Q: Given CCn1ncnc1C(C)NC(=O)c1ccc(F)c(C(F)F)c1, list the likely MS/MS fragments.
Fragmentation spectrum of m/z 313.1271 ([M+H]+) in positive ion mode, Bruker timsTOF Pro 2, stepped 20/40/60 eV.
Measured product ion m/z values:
	70.041, 3 C2H4N3+
	95.030, 3
	96.056, 46
	98.072, 5 C4H8N3+
	124.088, 44
	125.020, 4 C7H3F2+
	145.026, 62 C7H4F3+
	173.022, 100 C8H4F3O+
	313.128, 53 C14H16F3N4O+
